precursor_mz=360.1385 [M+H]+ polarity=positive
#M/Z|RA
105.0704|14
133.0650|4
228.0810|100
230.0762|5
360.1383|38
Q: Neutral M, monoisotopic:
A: 359.1304
Q: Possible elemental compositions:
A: C18H21N3O3S (+2.4 ppm), C10H20ClF2N7O3 (+7.8 ppm), C18H18FN3O4 (+8.6 ppm), C23H21NOS (-8.8 ppm); 79 CHNOPSFCl formulas within 10 ppm
Q: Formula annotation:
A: C18H21N3O3S
Q: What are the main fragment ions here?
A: 133.0650 C9H9O+; 105.0704 C8H9+
Q: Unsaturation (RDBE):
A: 10
Q: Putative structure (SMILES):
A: O=C(CCc1ccccc1)N1CCN(S(=O)(=O)c2cccnc2)CC1
Q: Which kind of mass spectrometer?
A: Bruker timsTOF Pro 2
Q: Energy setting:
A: 20 eV
Q: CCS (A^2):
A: 172.2
